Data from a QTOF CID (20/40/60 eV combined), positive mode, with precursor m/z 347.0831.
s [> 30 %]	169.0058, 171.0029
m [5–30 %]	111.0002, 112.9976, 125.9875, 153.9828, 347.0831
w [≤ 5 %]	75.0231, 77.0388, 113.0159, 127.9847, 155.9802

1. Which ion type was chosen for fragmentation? [M+H]+
2. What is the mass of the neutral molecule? 346.0754
3. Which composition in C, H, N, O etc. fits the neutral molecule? C14H19ClN2O4S
4. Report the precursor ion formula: C14H20ClN2O4S+
5. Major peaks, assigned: 169.0058 C8H6ClO2+, 111.0002 C6H4Cl+, 77.0388 C6H5+
6. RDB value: 6
7. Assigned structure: COc1ccc(Cl)cc1C(=O)N1CCCC(CS(N)(=O)=O)C1
